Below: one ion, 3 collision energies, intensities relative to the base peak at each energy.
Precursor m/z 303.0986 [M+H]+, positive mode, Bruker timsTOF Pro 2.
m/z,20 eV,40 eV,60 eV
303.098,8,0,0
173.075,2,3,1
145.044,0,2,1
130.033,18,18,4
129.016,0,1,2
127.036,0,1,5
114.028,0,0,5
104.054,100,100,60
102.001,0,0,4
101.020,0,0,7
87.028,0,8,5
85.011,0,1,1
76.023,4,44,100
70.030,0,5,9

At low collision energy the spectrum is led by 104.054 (C4H10NS+); at high energy, 76.023 (C2H6NS+) takes over.
Q: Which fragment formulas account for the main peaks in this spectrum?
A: 104.054 C4H10NS+, 76.023 C2H6NS+
Q: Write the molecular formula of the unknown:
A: C13H16F2N2O2S
Q: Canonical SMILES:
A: O=C(NCCOc1ccc(F)cc1F)N1CCSCC1
